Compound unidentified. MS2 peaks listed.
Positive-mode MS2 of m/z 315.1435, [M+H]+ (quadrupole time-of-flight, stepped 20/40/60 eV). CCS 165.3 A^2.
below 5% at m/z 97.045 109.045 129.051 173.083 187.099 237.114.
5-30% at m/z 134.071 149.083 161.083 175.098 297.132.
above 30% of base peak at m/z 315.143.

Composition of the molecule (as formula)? C14H17F3N4O. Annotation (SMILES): Cc1nnc(N2CCCC(O)(C(F)(F)F)CC2)c(C#N)c1C.
